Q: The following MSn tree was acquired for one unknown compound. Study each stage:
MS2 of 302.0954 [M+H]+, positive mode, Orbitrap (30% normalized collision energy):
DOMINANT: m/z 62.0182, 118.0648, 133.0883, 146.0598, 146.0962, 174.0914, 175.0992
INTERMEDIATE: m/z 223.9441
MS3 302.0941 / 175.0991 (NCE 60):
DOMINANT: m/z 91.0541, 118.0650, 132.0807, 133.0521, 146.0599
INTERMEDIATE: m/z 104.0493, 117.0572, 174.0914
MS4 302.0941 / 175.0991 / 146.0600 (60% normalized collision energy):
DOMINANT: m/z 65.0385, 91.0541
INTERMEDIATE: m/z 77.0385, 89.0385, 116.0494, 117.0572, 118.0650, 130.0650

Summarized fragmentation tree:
C17H17ClNO2+, minus C6H4ClO gives C11H13NO+, minus C2H5 gives C9H8NO+
FORMULA	C17H16ClNO2
SMILES	O=C(COc1ccccc1Cl)N1CCCc2ccccc21
